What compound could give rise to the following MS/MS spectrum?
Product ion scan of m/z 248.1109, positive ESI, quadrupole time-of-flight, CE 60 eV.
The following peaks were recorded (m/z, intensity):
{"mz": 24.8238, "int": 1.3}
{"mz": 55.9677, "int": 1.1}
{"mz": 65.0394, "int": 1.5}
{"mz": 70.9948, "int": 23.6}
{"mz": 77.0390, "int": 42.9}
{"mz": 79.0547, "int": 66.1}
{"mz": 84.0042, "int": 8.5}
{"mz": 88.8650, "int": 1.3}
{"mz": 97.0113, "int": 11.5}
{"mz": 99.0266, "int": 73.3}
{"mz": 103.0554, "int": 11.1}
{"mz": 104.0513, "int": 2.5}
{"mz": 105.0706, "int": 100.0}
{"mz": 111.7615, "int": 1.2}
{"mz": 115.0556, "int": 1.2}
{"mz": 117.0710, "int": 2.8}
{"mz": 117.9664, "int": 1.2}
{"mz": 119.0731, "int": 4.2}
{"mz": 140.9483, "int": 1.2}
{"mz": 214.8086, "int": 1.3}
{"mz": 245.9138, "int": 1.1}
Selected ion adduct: [M+H-H2O]+. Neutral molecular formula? C14H19NO2S. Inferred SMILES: Cc1ccc(CC(=O)NCC2(O)CCSC2)cc1.
